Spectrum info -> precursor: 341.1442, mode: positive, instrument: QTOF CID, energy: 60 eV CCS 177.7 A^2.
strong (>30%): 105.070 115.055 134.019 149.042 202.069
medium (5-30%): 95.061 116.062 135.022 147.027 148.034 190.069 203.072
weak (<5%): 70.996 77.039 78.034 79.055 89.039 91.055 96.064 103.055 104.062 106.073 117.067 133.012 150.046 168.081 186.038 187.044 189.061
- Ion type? [M+H]+
- Neutral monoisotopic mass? 340.1358
- What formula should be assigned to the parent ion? C18H21N4OS+
- Peak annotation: 202.069 C12H12NS+; 190.069 C11H12NS+; 95.061 C5H7N2+
- Composition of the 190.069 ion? C11H12NS+
- Precursor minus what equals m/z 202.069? C6H9N3O
- Top-ranked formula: C18H20N4OS
- how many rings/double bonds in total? 11
- Does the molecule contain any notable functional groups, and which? amide, benzene ring, pyrazole, thiazole
- Structure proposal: Cc1ccn(CC(=O)NCCc2nc(-c3ccccc3)c(C)s2)n1
